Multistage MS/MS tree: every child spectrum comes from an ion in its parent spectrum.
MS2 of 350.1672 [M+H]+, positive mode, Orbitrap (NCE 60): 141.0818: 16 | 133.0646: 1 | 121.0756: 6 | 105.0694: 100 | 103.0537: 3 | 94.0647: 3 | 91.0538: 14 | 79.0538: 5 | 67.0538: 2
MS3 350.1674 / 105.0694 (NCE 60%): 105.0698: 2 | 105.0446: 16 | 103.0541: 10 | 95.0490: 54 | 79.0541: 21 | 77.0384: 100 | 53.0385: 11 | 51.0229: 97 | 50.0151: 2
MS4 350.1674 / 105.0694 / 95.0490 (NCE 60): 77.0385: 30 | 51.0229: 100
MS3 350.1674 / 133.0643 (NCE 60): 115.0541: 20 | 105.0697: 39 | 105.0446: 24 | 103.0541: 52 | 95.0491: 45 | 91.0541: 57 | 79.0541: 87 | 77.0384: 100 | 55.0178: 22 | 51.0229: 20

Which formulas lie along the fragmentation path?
C18H22F2N3O2+, minus C10H13F2N3O2 gives C8H9+
C18H22F2N3O2+, minus C9H13F2N3O gives C9H9O+
Q: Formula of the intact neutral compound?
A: C18H21F2N3O2
Q: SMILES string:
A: FC1(F)CCC(c2noc(CNC(=O)CCc3ccccc3)n2)CC1
